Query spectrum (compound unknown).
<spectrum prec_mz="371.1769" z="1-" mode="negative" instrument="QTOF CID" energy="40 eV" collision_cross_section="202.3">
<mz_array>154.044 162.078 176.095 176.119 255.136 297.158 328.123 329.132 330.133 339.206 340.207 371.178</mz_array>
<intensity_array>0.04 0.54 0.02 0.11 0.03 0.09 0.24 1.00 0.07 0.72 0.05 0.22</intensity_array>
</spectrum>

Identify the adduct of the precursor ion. [M-H]-. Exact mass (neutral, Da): 372.1845. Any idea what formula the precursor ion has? C17H23N8S-. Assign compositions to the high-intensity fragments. 329.132 C14H17N8S-, 328.123 C14H16N8S-, 176.119 C10H14N3-, 154.044 C6H8N3S-. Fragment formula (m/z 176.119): C10H14N3-. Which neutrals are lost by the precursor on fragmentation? C3H6 (propene) to 329.132. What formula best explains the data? C17H24N8S. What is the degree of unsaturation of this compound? 10. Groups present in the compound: secondary amine; piperidine; pyrazole; pyrimidine. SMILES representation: Cc1nc(Sc2nnc(C3CCNCC3)n2C(C)C)c2cnn(C)c2n1.
